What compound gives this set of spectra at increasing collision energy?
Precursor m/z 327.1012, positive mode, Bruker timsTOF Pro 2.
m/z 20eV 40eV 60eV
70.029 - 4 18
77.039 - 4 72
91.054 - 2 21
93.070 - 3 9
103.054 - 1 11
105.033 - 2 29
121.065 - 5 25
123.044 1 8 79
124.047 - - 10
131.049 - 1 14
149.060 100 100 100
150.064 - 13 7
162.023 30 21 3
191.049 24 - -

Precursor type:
[M+H]+
Main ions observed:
162.023 C5H8NO3S+, 149.060 C9H9O2+, 131.049 C9H7O+, 123.044 C7H7O2+, 121.065 C8H9O+, 105.033 C7H5O+, 103.054 C8H7+, 91.054 C7H7+
Identify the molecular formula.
C14H18N2O5S
What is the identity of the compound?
N-[(2,3-dihydro-1,4-benzodioxin-6-yl)methyl]-1,1-dioxo-1lambda6-thiomorpholine-4-carboxamide
Please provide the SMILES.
c1cc2c(cc1CNC(=O)N1CCS(=O)(=O)CC1)OCCO2
